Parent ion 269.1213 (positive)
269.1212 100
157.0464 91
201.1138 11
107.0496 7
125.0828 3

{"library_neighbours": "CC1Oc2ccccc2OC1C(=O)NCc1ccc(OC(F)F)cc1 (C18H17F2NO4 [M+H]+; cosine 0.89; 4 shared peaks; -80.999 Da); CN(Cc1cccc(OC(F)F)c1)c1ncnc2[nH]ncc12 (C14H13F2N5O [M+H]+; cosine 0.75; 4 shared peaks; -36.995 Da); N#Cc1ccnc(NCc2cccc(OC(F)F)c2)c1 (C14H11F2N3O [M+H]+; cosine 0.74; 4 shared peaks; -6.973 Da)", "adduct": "[M+H]+", "neutral_mass": "268.1136", "formula": "C12H14F2N4O", "precursor_ion": "C12H15F2N4O+", "fragments": "201.1138 C11H13N4+, 157.0464 C8H7F2O+, 107.0496 C7H7O+", "diagnostic_ions": "107.0496 = hydroxybenzyl", "smiles": "Cc1nc(NCc2ccc(OC(F)F)cc2)n(C)n1", "instrument": "Bruker timsTOF Pro 2", "collision_energy": "20 eV", "ccs": "156.5"}
